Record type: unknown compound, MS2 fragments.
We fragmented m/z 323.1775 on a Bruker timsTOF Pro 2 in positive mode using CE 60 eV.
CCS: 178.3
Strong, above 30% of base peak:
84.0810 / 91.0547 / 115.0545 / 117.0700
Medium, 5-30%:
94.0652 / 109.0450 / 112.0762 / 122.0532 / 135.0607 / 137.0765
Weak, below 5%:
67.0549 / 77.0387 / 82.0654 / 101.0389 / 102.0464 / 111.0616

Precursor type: [M+H]+
Mass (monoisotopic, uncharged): 322.1693
Formula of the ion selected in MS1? C17H24FN2O3+
Propose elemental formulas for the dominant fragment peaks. 117.0700 C9H9+; 115.0545 C9H7+; 91.0547 C7H7+
Which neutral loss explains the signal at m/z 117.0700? C8H15FN2O3
Top-ranked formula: C17H23FN2O3
Note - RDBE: 7
Groups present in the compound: ester; methoxy; urea; benzene ring; piperidine; aryl fluoride
Connectivity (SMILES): COC(=O)C1CCN(C(=O)NC(C)c2ccc(C)c(F)c2)CC1
Annotated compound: methyl 1-{[1-(3-fluoro-4-methylphenyl)ethyl]carbamoyl}piperidine-4-carboxylate
